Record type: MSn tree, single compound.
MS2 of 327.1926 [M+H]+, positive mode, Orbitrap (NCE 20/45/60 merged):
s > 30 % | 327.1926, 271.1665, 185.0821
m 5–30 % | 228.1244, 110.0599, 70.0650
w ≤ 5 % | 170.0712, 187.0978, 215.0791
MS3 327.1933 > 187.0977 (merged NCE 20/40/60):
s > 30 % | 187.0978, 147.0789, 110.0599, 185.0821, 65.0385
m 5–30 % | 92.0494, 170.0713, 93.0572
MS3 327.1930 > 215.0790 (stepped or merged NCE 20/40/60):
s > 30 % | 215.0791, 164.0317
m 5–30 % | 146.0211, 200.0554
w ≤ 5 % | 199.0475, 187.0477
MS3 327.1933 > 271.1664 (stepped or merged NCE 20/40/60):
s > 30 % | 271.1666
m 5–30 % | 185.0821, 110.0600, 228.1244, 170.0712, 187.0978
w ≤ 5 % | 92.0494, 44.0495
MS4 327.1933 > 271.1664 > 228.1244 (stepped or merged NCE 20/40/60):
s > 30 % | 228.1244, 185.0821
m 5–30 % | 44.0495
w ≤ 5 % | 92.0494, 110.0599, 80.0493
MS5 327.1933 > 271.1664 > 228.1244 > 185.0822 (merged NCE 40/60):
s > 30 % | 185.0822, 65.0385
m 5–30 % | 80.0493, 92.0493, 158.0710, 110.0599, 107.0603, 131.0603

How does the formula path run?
C17H23N6O+ -(C7H12N2O)-> C10H11N4+
C17H23N6O+ -(C3H4O)-> C14H19N6+ -(C2H5N)-> C12H14N5+ -(C2H5N)-> C10H9N4+
Neutral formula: C17H22N6O. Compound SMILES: CCC(=O)N1CCN(c2ccc(Nc3cccc(C)n3)nn2)CC1.
